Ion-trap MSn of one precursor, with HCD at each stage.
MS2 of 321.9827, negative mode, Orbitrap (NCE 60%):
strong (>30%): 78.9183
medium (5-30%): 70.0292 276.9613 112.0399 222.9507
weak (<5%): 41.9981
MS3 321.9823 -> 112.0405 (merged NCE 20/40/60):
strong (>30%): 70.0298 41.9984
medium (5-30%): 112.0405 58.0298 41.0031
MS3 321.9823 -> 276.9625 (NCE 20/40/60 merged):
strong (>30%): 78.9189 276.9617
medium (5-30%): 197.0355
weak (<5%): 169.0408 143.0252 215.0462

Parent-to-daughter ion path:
C12H9BrN3O3- -(C7H3BrN2O)-> C5H6NO2-
C12H9BrN3O3- -(CH3NO)-> C11H6BrN2O2-
1. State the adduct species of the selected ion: [M-H]-
2. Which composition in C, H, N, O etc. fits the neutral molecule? C12H10BrN3O3
3. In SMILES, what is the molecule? O=C1CCC(N2Cc3cc(Br)cnc3C2=O)C(=O)N1
